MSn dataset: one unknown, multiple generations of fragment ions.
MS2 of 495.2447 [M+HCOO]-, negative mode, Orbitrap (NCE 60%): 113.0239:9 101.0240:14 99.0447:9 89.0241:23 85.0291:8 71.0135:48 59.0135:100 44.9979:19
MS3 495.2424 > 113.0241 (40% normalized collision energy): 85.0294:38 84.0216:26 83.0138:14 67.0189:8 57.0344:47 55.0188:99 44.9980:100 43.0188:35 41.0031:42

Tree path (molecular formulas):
C22H39O12- -(C17H34O9)-> C5H5O3-
Formula: C21H38O10
Np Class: Terpenoids > Sesquiterpenoids > Eudesmane sesquiterpenoids
Smiles: C1(C(C)(C)O)CCC2(CO)C(O)CCC(C)(O)C2C1OC1OC(CO)C(O)C(O)C1O
Name: Dictamnoside D
